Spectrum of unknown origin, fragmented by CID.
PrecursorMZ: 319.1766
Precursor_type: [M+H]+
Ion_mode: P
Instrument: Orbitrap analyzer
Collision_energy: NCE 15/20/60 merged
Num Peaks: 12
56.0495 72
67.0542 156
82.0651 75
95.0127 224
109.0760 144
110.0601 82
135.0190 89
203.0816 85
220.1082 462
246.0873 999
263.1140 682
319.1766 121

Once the [M+H]+ adduct is accounted for, M = 319.1766 - 1.0073 = 318.1693 Da.
Filtering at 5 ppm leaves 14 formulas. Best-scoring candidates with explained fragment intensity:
C16H22N4O3 +0.4 ppm, 100%
C8H24ClFN8O2 -0.5 ppm, 58%
C14H24F2N4S +1.1 ppm, 69%
C9H22N10OS -1.7 ppm, 39%
C10H23N8O2P +3.7 ppm, 42%
In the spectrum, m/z 135.0190 is attributed to C6H3N2O2+ from C16H22N4O3, which C14H24F2N4S cannot reproduce.
The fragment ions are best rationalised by C16H22N4O3 (delta +0.4 ppm, RDBE 8).
Assigned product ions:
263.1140 C12H15N4O3+, loss of butene (C4H8)
246.0873 C12H12N3O3+, loss of C4H11N
220.1082 C11H14N3O2+, loss of C5H9NO
203.0816 C11H11N2O2+, loss of C5H12N2O
135.0190 C6H3N2O2+, loss of C10H20N2O
110.0601 C6H8NO+, loss of C10H15N3O2
109.0760 C6H9N2+, loss of C10H14N2O3
82.0651 C5H8N+, loss of C11H15N3O3
67.0542 C5H7+, loss of C11H16N4O3
Solution: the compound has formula C16H22N4O3 and SMILES CC(C)(C)NC(=O)N1CCC(c2nnc(-c3ccco3)o2)CC1.
